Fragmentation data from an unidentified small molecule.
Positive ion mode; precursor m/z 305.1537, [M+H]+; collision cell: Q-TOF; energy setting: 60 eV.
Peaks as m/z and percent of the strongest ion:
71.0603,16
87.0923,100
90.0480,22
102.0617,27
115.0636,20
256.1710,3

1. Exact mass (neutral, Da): 304.1457
2. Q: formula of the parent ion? C13H25N2O4S+
3. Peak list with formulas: 115.0636 C5H9NO2+, 87.0923 C4H11N2+, 71.0603 C3H7N2+
4. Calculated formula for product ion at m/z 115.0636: C5H9NO2+
5. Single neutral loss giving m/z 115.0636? C8H16NO2S
6. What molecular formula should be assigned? C13H24N2O4S
7. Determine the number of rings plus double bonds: 3
8. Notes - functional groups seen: amide; alcohol; sulfonamide; piperazine
9. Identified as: 1-(4-cyclohexylmethanesulfonylpiperazin-1-yl)-2-hydroxyethan-1-one
10. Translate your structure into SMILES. O=C(CO)N1CCN(S(=O)(=O)CC2CCCCC2)CC1
